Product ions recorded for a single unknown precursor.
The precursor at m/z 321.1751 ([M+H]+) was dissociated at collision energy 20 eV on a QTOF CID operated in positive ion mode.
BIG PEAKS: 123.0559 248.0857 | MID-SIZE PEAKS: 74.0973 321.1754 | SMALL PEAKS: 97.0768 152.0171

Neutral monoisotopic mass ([M+H]+): 321.1751 - 1.0073 = 320.1678 Da
Accurate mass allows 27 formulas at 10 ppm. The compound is C16H24N4OS (+2.3 ppm, 7 rings plus double bonds).
Top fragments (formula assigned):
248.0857 C12H14N3OS+, loss of diethylamine (C4H11N)
123.0559 C6H7N2O+, loss of C10H18N2S
97.0768 C5H9N2+, loss of C11H16N2OS
74.0973 C4H12N+, loss of C12H13N3OS
Candidate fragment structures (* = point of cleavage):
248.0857 *C(CNC(=O)c1c(C)cnn1C)c1ccsc1
123.0559 *C(=O)c1c(C)cnn1C
97.0768 *c1c(C)cnn1C
74.0973 *N(CC)CC
Assigned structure CCN(CC)C(CNC(=O)c1c(C)cnn1C)c1ccsc1; molecular formula C16H24N4OS.
